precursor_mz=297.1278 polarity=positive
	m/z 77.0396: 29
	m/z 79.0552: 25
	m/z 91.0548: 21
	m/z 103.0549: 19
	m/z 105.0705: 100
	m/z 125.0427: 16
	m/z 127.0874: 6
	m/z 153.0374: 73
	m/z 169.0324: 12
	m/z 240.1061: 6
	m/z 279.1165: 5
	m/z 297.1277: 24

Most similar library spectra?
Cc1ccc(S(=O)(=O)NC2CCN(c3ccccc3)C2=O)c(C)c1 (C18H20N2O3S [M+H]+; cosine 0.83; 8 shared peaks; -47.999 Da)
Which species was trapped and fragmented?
[M+H]+
MolecularFormula:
C14H20N2O3S
Substructure-indicative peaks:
77.0396 = phenyl
Compound:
N-(4,4-dimethyl-2-oxopyrrolidin-3-yl)-2,5-dimethylbenzene-1-sulfonamide
SMILES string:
Cc1ccc(C)c(S(=O)(=O)NC2C(=O)NCC2(C)C)c1
Which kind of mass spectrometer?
Bruker timsTOF Pro 2
Collision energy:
20/40/60 eV combined
Collision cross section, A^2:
166.2
